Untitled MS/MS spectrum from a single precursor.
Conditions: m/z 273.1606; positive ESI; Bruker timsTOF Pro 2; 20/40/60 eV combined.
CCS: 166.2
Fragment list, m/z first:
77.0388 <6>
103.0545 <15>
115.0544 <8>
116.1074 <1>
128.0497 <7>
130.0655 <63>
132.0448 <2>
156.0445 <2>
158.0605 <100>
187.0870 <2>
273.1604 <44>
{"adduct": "[M+H]+", "neutral_mass": "272.1525", "diagnostic_ions": "77.0388 = phenyl", "formula": "C16H20N2O2", "rdbe": "8", "groups": "secondary amine, benzene ring, pyridine", "smiles": "n1c(O)c(CNCCC2CCCO2)cc2ccccc12"}
